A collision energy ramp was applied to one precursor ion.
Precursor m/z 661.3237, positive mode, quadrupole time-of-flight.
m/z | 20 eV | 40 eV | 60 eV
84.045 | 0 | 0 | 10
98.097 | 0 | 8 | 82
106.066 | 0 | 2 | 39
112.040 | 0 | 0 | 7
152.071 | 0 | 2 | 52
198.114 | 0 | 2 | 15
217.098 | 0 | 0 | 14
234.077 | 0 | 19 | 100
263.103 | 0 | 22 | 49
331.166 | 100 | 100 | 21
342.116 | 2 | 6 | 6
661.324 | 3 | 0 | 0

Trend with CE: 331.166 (C18H23N2O4+) dominant early, 234.077 (C12H12NO4+) dominant late.
Question: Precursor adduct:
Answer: [2M+H]+
Question: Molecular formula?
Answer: C18H22N2O4
Question: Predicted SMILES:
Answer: c1cccc(N(CC(=O)O)C(=O)C2CC(=O)N(C3CCCC3)C2)c1
